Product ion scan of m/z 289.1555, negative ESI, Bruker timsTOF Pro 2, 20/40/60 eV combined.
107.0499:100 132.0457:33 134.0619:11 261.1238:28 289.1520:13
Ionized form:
[M-H]-
What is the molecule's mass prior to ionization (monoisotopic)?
290.1630
Based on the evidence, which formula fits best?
C16H22N2O3
Which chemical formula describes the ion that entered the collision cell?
C16H21N2O3-
Neutral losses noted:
C2H4 (ethylene) to 261.1238
Which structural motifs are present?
alcohol; urea; benzene ring; pyrrolidine
2D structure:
Cc1cccc2c1OCCC2NC(=O)N1CCCC1CO
